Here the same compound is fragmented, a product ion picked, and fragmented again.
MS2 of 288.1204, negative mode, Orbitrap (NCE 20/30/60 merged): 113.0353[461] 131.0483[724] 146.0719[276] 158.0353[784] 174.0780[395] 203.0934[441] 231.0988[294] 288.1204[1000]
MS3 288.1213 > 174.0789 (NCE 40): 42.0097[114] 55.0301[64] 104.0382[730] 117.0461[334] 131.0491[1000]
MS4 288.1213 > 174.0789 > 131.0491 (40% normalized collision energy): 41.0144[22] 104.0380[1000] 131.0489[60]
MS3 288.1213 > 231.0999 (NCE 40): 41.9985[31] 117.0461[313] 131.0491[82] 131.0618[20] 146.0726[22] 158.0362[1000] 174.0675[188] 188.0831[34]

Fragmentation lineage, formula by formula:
C12H14N7O2- -(C4H6N2O2)-> C8H8N5- -(CH3N2)-> C7H5N3-
C12H14N7O2- -(C2H3NO)-> C10H11N6O-
What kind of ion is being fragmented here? [M-H]-. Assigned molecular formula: C12H15N7O2. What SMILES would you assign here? Cn1nnnc1-c1cccc(NC(=O)CNC(=O)CN)c1. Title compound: 2-amino-N-({[3-(1-methyl-1H-1,2,3,4-tetrazol-5-yl)phenyl]carbamoyl}methyl)acetamide.
